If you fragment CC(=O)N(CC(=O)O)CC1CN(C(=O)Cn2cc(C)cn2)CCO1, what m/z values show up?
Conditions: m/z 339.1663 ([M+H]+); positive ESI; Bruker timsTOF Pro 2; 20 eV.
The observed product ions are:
{m/z:339.1664 | intensity:999 | label:C15H23N4O5+ / m/z:297.1560 | intensity:597 | label:C13H21N4O4+ / m/z:251.1510 | intensity:258 | label:C12H19N4O2+ / m/z:321.1558 | intensity:54 | label:C15H21N4O4+ / m/z:166.0983 | intensity:51 | label:C8H12N3O+ / m/z:114.0555 | intensity:38 | label:C5H8NO2+ / m/z:175.1088 | intensity:38 | label:C7H15N2O3+ / m/z:217.1194 | intensity:30 | label:C9H17N2O4+ / m/z:208.1087 | intensity:26 | label:C10H14N3O2+ / m/z:222.1241 | intensity:22 | label:C11H16N3O2+ / m/z:184.1090 | intensity:22 | label:C8H14N3O2+}
CCS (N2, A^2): 174.6
